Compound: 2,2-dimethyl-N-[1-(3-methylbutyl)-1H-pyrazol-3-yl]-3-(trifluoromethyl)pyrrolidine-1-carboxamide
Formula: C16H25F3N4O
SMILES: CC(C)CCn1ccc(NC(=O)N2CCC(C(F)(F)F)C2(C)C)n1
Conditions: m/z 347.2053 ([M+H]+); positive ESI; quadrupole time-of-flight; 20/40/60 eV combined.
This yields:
84.056	3	C3H6N3+
91.055	3
108.081	2	C7H10N+
109.046	5
110.036	22	C4H4N3O+
111.061	9
128.088	47	C7H11FN+
131.067	5	C7H9F2+
148.094	13	C7H12F2N+
152.069	8	C6H9F3N+
154.135	2	C8H16N3+
168.100	33	C7H13F3N+
180.114	42	C9H14N3O+
347.206	100	C16H26F3N4O+
CCS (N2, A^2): 184.6
